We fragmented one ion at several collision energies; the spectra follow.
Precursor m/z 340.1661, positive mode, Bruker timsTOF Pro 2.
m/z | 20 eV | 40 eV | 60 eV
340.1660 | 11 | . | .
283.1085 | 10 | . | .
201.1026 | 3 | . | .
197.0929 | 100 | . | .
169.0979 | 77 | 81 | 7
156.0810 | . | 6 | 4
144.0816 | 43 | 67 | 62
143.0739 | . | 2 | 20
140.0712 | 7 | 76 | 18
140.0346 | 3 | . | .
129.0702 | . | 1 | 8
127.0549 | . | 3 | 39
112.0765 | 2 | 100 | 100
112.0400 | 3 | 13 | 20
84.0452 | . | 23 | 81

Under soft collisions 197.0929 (C9H13N2O3+) leads; under hard collisions 112.0765 (C6H10NO+) leads.
So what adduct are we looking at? [M+H]+
Formula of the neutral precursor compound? C19H21N3O3
Structure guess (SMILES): O=C(CNC(=O)C1CC(=O)N(CC)C1)Nc1cccc2ccccc12
